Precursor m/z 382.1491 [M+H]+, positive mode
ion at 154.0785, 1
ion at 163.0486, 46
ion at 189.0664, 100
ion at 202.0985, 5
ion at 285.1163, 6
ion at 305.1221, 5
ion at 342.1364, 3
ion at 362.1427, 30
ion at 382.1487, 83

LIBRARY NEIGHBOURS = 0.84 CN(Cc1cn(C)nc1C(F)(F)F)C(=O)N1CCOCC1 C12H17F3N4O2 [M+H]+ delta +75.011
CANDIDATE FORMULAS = C17H18F3N5O2 (+1.5 ppm), C14H19F4N5O3 (-1.5 ppm), C20H17F2N5O (+4.5 ppm), C10H23F4N7S2 (+6.8 ppm), C15H20FN7O2S (+9.2 ppm); 96 CHNOPSFCl formulas within 10 ppm
FORMULA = C17H18F3N5O2
FRAGMENTS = 362.1427 C17H18F2N5O2+; 189.0664 C10H9N2O2+; 163.0486 C6H6F3N2+
SMILES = CCn1c(=O)[nH]c2cc(C(=O)N(C)Cc3cn(C)nc3C(F)(F)F)ccc21
INSTRUMENT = Bruker timsTOF Pro 2
COLLISION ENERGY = 20 eV
CCS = 188.7
